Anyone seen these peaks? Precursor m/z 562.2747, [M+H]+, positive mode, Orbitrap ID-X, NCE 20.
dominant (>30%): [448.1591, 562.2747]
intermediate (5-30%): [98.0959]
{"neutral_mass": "561.2675", "formula": "C27H34F3N7O3", "fragments": "448.1591 C21H21F3N5O3+, 98.0959 C6H12N+", "groups": "amide, lactam, methoxy, tertiary amine, aniline nitrogen, benzene ring, piperidine", "smiles": "COc1cc(C(=O)NC2CCN(C)CC2)c(F)cc1Nc1ncc2c(n1)N(C1CCCC1)CC(F)(F)C(=O)N2C"}
